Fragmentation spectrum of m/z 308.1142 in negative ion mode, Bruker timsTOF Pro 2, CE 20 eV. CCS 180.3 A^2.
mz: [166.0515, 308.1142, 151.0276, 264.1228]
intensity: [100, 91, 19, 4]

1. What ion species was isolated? [M-H]-
2. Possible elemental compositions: C15H19NO6 (+0.8 ppm), C16H15N5O2 (-3.6 ppm), C14H14F3N5 (+4.4 ppm), C13H18F3NO4 (+8.7 ppm); 29 CHNOPSFCl formulas within 10 ppm
3. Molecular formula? C15H19NO6
4. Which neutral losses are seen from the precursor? CO2 (carbon dioxide) to 264.1228
5. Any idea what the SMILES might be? COc1cccc(C(=O)NC2(CC(=O)O)CCOCC2)c1O
